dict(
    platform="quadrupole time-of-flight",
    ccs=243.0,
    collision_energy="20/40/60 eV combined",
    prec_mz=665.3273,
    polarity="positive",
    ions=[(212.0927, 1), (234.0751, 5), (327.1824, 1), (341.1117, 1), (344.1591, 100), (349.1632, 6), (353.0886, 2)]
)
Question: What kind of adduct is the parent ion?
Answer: [2M+Na]+
Question: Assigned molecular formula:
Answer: C16H23N3O4
Question: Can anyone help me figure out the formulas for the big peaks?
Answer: 344.1591 C16H23N3NaO4+
